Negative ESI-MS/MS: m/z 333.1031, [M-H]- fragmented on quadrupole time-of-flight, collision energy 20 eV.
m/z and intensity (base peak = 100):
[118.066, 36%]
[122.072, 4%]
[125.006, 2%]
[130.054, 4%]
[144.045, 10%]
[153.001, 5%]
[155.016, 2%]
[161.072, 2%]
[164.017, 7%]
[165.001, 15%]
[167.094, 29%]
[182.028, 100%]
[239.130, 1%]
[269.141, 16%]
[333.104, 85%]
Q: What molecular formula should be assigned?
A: C15H18N4O3S
Q: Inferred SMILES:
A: Cc1c(CNC(=O)NC2CS(=O)(=O)c3ccccc32)cnn1C
Q: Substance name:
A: 3-[(1,5-dimethyl-1H-pyrazol-4-yl)methyl]-1-(1,1-dioxo-2,3-dihydro-1lambda6-benzothiophen-3-yl)urea
